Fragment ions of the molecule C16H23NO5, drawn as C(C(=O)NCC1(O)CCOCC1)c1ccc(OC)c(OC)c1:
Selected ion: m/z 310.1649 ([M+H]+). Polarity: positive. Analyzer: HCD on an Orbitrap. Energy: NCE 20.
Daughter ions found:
292.154 100 C16H22NO4+
274.144 5 C16H20NO3+
262.144 34 C15H20NO3+
196.097 14 C10H14NO3+
151.075 21 C9H11O2+
114.091 40 C6H12NO+
97.065 76 C6H9O+
96.081 23 C6H10N+
84.081 20 C5H10N+
